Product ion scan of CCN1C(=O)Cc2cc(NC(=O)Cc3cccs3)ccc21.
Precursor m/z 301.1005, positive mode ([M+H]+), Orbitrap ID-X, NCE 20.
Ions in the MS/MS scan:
Intense, >30%:
301.100 [C16H17N2O2S+]
Moderate, 5-30%:
99.026 [C5H7S+]	177.102 [C10H13N2O+]	203.081 [C11H11N2O2+]
Faint, <5%:
97.011 [C5H5S+]	175.087 [C10H11N2O+]
